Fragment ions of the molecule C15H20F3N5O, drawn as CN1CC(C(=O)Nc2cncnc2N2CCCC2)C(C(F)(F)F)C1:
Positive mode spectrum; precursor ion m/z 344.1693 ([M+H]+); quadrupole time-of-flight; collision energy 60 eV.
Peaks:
+++ 30-100%: 152.069 [C6H9F3N+] 191.094 [C9H11N4O+] 149.047 [C6H5N4O+] 136.075 135.067 165.115 109.064 123.067
